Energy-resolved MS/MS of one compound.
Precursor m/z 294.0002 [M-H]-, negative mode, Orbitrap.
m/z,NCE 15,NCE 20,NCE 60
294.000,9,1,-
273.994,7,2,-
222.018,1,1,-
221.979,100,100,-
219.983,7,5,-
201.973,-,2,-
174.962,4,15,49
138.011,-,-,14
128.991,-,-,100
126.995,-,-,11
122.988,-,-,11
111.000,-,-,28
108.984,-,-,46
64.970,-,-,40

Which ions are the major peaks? 174.962 C6H4ClO2S-; 128.991 C6H3ClF-; 111.000 C6H4Cl-; 108.984 C6H2Cl-; 64.970 HO2S-. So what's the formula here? C10H11ClFNO4S. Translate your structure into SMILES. c1(S(=O)(=O)N(C)CCC(=O)O)ccc(Cl)cc1F.
